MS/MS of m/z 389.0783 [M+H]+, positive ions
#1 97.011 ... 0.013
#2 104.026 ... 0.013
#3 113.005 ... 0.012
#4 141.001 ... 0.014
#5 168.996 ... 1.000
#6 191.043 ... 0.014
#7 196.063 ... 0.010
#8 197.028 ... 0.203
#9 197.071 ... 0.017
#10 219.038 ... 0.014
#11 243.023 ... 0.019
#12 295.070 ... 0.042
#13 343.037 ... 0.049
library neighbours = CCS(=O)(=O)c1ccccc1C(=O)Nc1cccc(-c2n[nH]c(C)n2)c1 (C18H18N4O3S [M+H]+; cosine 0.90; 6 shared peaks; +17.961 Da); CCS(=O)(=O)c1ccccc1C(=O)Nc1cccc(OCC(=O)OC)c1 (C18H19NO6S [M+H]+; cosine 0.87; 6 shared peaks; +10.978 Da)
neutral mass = 388.0705
candidate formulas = C11H21N2O9PS (+1.3 ppm), C16H15F3N2O4S (+1.4 ppm), C12H11F3N8O2S (+8.4 ppm); 211 CHNOPSFCl formulas within 10 ppm
formula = C16H15F3N2O4S
fragments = 343.037 C14H10F3N2O3S+; 168.996 C7H5O3S+
smiles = CCS(=O)(=O)c1ccccc1C(=O)Nc1ccc(OCC(F)(F)F)nc1
name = 2-(ethanesulfonyl)-N-[6-(2,2,2-trifluoroethoxy)pyridin-3-yl]benzamide
instrument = Bruker timsTOF Pro 2
collision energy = 40 eV
ccs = 185.6
